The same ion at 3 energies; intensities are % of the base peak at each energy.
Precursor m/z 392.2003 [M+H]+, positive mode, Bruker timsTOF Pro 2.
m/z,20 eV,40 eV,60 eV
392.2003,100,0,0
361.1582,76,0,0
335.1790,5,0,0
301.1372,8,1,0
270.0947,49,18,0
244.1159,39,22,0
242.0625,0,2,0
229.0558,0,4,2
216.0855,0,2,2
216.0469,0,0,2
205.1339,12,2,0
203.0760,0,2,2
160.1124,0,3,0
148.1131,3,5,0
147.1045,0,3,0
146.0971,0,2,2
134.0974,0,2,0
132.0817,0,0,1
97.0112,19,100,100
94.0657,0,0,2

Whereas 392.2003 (C20H30N3O3S+) is the most intense fragment under gentle conditions, 97.0112 (C5H5S+) prevails under harsh ones.
Fragments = 361.1582 C19H25N2O3S+, 205.1339 C12H17N2O+, 97.0112 C5H5S+
Formula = C20H29N3O3S
Smiles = CNC(=O)c1ccc(C2CCCCN2CC(O)COCc2cccs2)n1C
